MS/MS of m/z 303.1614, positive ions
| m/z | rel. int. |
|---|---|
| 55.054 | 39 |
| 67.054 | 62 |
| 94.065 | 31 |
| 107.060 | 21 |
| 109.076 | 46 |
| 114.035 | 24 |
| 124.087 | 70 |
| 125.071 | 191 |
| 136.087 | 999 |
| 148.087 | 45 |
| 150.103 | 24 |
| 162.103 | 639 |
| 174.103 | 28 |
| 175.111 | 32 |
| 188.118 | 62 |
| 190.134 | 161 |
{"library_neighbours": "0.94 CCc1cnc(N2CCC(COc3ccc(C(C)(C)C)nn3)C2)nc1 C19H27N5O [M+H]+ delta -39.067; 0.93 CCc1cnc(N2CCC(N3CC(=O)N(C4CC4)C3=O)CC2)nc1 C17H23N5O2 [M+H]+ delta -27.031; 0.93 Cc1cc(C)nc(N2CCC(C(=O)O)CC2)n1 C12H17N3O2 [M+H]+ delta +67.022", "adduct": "[M+H]+", "candidate_formulas": "C16H19FN4O (-0.5 ppm), C8H23FN6O3S (+1.6 ppm), C13H20F2N4O2 (-4.3 ppm); 13 CHNOPSFCl formulas within 5 ppm", "formula": "C16H19FN4O", "fragments": "190.134 C11H16N3+; 188.118 C11H14N3+; 162.103 C9H12N3+; 148.087 C8H10N3+; 136.087 C7H10N3+; 124.087 C6H10N3+; 109.076 C6H9N2+; 67.054 C5H7+", "smiles": "Cc1cc(C)nc(N2CCC(COc3ccc(F)cn3)C2)n1", "instrument": "Orbitrap ID-X", "collision_energy": "60% (normalized)"}
